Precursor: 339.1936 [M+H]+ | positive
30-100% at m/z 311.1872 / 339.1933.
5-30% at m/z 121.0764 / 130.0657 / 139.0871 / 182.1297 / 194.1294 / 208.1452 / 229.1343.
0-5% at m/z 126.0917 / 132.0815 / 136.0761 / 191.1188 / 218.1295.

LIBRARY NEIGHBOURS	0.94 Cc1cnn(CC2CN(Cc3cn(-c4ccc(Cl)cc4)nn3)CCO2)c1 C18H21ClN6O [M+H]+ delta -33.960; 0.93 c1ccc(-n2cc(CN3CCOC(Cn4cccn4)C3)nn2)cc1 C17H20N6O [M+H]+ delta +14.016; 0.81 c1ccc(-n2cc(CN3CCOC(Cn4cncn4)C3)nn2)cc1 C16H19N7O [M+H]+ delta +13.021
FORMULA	C18H22N6O
PRECURSOR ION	C18H23N6O+
FRAGMENTS	194.1294 C10H16N3O+; 182.1297 C9H16N3O+; 139.0871 C7H11N2O+
NAME	2-[(4-methyl-1H-pyrazol-1-yl)methyl]-4-[(1-phenyl-1H-1,2,3-triazol-4-yl)methyl]morpholine
SMILES	Cc1cnn(CC2CN(Cc3cn(-c4ccccc4)nn3)CCO2)c1
INSTRUMENT	Bruker timsTOF Pro 2
COLLISION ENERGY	20 eV
CCS	182.5
